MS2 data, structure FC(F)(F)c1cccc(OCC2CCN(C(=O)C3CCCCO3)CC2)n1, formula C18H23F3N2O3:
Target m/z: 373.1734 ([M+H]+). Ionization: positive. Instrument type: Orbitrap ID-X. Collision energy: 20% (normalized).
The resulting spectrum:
strong (>30%): 373.1724 [C18H24F3N2O3+] 210.1486 [C12H20NO2+] 98.0961 [C6H12N+]
medium (5-30%): 85.0645 [C5H9O+]
weak (<5%): 261.1204 [C12H16F3N2O+] 182.1539 [C11H20NO+]
